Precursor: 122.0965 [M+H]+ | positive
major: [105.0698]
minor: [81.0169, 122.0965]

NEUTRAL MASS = 121.0891
FORMULA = C8H11N
PRECURSOR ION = C8H12N+
CLASS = Benzene and substituted derivatives / Phenethylamines
GROUPS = primary amine; benzene ring
SMILES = NCCc1ccccc1
NAME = Phenethylamine
REPORTED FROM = Senegalia berlandieri, Homo sapiens, Desmodium triflorum, Alhagi maurorum, among others
INSTRUMENT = Orbitrap ID-X
COLLISION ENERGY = NCE 15
